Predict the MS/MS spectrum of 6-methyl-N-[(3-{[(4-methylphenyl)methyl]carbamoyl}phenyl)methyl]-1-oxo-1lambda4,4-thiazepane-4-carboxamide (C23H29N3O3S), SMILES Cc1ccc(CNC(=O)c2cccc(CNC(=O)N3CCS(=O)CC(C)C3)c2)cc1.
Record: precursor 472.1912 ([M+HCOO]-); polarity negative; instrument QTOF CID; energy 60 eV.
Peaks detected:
- 279.115:999 "C17H15N2O2-"
- 251.119:233 "C16H15N2O-"
- 132.045:124 "C8H6NO-"
- 104.051:108 "C7H6N-"
- 224.108:92
- 118.066:60 "C8H8N-"
- 73.012:41 "C3H5S-"
- 120.046:40 "C7H6NO-"
Ion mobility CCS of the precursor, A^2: 208.5
